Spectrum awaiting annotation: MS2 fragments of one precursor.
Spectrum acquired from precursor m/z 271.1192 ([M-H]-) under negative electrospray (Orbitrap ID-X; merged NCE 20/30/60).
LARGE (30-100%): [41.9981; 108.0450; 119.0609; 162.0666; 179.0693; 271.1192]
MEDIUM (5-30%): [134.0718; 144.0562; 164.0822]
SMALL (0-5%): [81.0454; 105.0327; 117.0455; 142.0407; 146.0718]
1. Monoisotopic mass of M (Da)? 272.1273
2. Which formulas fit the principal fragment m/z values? 179.0693 C8H9N3O2-, 162.0666 C8H8N3O-, 119.0609 C7H7N2-, 108.0450 C6H6NO-, 41.9981 CNO-
3. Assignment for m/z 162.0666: C8H8N3O-
4. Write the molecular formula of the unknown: C14H16N4O2
5. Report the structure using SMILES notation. O=C(NOCc1cccnc1)C1CCCc2cn[nH]c21
